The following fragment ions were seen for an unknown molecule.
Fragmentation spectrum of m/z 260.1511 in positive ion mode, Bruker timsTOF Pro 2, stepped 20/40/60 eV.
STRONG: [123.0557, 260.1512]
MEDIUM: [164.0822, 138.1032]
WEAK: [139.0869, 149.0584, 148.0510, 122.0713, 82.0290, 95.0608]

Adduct [M+H]+ -> M = 260.1511 - 1.0073 = 259.1438 Da
For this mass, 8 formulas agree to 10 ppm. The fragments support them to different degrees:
C13H17N5O +2.0 ppm, 100%
C10H18FN5O2 -2.4 ppm, 86%
C11H22N3O2P -4.4 ppm, 86%
Taking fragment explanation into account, C13H17N5O ranks highest (+2.0 ppm; RDBE 8).
Explained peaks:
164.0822 C8H10N3O+, loss of C5H8N2
149.0584 C7H7N3O+, loss of C6H11N2
148.0510 C7H6N3O+, loss of C6H12N2
138.1032 C7H12N3+, loss of C6H6N2O
123.0557 C6H7N2O+, loss of C7H11N3
Fragment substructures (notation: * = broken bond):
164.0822 *C(=O)Nc1cnc(C(C)C)nc1
138.1032 *Nc1cnc(C(C)C)nc1
123.0557 *C(=O)c1cnn(C)c1C
With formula C13H17N5O, the structure that explains the spectrum is Cc1c(C(=O)Nc2cnc(C(C)C)nc2)cnn1C.
